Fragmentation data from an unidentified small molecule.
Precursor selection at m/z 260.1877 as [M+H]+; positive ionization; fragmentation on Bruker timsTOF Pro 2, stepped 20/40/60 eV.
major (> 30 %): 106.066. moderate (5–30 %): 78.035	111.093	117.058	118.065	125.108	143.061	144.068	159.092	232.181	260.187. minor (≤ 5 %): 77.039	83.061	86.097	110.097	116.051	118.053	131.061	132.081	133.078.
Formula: C14H21N5
Name: methyl(propan-2-yl)({1-[(1R)-1-(pyridin-2-yl)ethyl]-1H-1,2,3-triazol-4-yl}methyl)amine
Smiles: CC(C)N(C)Cc1cn(C(C)c2ccccn2)nn1
